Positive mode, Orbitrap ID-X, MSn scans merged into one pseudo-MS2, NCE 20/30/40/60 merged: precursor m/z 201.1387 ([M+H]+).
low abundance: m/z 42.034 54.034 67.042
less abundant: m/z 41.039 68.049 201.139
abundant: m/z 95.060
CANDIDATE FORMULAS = C13H16N2 (+0.4 ppm)
FORMULA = C13H16N2
FRAGMENTS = 95.060 C5H7N2+
CLASS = Benzene and substituted derivatives / Xylenes
NAME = 4-[(1S)-1-(2,3-dimethylphenyl)ethyl]-1H-imidazole
SMILES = n1c[nH]c(C(C)c2cccc(C)c2C)c1
